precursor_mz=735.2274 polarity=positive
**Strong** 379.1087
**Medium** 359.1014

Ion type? [2M+Na]+. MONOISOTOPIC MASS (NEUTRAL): 356.1184. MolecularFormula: C16H18F2N2O5. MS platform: Bruker timsTOF Pro 2. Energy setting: stepped 20/40/60 eV. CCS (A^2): 250.3.
